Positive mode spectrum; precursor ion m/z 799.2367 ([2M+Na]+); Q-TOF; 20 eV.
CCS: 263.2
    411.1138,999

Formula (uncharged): C20H18F2N2O4
Compute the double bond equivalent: 12
